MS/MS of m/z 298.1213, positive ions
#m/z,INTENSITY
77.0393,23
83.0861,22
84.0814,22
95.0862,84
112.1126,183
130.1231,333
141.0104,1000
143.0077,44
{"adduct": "[M+H]+", "formula": "C15H20ClNO3", "precursor_ion": "C15H21ClNO3+", "fragments": "141.0104 C7H6ClO+, 130.1231 C7H16NO+, 112.1126 C7H14N+, 95.0862 C7H11+", "groups": "amide, phenol, alcohol, benzene ring, piperidine, aryl chloride", "smiles": "CC1CCCN(C(=O)Cc2ccc(O)cc2Cl)C1CO", "instrument": "Bruker timsTOF Pro 2", "collision_energy": "40 eV", "ccs": "166.7"}
